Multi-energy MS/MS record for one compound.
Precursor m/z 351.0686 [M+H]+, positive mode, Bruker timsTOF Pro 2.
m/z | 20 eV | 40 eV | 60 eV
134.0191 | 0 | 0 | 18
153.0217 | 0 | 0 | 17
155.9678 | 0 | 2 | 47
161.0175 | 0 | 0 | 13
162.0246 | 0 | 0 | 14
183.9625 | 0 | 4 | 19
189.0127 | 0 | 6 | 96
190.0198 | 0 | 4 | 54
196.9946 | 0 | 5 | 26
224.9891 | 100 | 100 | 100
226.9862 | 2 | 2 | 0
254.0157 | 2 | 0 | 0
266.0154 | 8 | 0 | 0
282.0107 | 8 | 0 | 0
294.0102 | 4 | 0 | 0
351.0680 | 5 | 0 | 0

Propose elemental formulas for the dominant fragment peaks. 224.9891 C9H6ClN2OS+; 196.9946 C8H6ClN2S+; 162.0246 C8H6N2S+; 161.0175 C8H5N2S+. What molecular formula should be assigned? C15H15ClN4O2S. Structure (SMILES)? C1C(=O)N(C2CC2)CN1C(=O)c1cn(C)nc1-c1ccc(Cl)s1.
